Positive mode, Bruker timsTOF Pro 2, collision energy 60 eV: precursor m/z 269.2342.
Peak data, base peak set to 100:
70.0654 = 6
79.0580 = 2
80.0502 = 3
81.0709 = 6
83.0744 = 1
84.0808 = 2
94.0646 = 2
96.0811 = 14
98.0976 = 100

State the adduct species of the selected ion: [M+H]+
Neutral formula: C14H28N4O
Q: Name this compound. 1-[3-(aminomethyl)cyclopentyl]-3-methyl-3-[(1-methylpyrrolidin-2-yl)methyl]urea
Structure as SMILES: CN(CC1CCCN1C)C(=O)NC1CCC(CN)C1
